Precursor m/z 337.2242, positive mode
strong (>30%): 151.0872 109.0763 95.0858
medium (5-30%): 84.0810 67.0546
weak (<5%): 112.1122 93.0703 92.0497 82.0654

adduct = [M+H]+
formula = C17H28N4O3
groups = methoxy, urea
smiles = O(C)CCC1(CNC(=O)NC2(c3noc(C)n3)CCCC2)CCC1
instrument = Bruker timsTOF Pro 2
collision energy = 40 eV
ccs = 180.3
